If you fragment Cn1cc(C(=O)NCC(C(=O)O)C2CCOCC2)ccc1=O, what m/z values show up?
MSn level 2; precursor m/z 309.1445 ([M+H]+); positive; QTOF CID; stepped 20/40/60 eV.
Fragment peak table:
80.0504 [51]
95.0135 [71]
108.0452 [132]
109.0528 [229]
136.0398 [1000]
138.0557 [56]
150.0430 [83]
154.0505 [65]
165.0663 [497]
309.1453 [872]
CCS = 180.3
